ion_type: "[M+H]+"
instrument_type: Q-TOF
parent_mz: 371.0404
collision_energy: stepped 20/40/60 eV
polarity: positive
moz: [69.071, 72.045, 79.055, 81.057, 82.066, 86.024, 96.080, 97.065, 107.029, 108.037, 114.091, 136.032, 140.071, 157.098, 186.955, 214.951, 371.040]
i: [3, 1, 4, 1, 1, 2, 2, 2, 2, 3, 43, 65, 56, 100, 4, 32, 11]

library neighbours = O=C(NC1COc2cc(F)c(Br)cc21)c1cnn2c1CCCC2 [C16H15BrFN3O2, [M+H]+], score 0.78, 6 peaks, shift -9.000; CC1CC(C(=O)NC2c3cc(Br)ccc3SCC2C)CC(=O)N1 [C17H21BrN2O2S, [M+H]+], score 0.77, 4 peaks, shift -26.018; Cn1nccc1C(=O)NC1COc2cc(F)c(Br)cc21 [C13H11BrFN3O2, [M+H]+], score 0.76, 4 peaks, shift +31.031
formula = C15H16BrFN2O3
fragments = 157.098 C7H13N2O2+, 140.071 C7H10NO2+, 136.032 C8H5FO+
smiles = C1CC2COCC1N2C(=O)NC1COc2cc(F)c(Br)cc21
